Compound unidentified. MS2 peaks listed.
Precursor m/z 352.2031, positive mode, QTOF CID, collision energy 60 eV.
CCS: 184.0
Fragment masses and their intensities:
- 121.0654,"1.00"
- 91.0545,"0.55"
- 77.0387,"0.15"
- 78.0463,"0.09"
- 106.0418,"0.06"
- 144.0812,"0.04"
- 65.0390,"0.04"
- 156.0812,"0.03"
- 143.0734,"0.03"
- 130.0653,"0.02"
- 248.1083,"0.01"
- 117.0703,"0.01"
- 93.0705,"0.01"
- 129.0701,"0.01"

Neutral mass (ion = [M+H]+): 352.2031 - 1.0073 = 351.1958 Da.
Mass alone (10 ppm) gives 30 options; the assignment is C21H25N3O2, error +3.3 ppm, RDBE 11.
Main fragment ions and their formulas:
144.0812 C10H10N+, loss of C11H16N2O2
121.0654 C8H9O+, loss of C13H17N3O
91.0545 C7H7+, loss of C14H19N3O2; benzyl/tropylium
78.0463 C6H6+, loss of C15H20N3O2
77.0387 C6H5+, loss of C15H21N3O2; phenyl
65.0390 C5H5+, loss of C16H21N3O2
Which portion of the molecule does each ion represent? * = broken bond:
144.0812 *CCc1c[nH]c2ccccc12
121.0654 *Cc1cccc(OC)c1
91.0545 *Cc1cccc(*)c1
78.0463 *c1cccc(*)c1
All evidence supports C21H25N3O2 with the connectivity COc1cccc(CN(C)CC(=O)NCCc2c[nH]c3ccccc23)c1.
